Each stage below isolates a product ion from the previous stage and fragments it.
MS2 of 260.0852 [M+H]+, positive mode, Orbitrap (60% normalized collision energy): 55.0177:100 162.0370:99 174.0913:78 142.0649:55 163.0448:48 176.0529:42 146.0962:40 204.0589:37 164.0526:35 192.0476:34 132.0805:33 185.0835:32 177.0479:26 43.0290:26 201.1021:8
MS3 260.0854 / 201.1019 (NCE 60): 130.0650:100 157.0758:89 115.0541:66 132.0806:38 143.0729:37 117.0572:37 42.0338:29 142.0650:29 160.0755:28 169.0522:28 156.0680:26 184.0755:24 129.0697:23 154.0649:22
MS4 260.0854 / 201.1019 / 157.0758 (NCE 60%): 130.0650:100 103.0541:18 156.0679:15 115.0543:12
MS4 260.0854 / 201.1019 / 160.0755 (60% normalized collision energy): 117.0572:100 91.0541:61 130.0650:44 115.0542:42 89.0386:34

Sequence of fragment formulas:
C13H14N3OS+, minus CHNS gives C12H13N2O+, minus C2H4O gives C10H9N2+
C13H14N3OS+, minus CHNS gives C12H13N2O+, minus C2H3N gives C10H10NO+
Which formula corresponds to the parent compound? C13H13N3OS
Inferred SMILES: C1(=O)CCc2cc(-c3csc(N)n3)ccc2N1C
